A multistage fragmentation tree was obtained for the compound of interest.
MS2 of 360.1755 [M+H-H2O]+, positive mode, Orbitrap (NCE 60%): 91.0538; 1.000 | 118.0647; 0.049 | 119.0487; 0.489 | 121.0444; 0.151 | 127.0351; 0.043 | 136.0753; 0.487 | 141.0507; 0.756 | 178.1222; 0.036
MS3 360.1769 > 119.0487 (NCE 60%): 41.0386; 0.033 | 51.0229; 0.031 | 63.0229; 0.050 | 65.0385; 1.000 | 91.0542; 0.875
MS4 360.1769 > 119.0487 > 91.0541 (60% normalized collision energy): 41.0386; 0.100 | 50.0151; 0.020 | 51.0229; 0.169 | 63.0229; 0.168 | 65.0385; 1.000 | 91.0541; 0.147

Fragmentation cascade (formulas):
C21H24F2NO2+ -(C13H17F2NO)-> C8H7O+ -(CO)-> C7H7+
Candidate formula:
C21H25F2NO3
Compound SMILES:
CC(C)Oc1ccc(C(O)CNC(=O)CC(C)c2ccc(F)cc2F)cc1
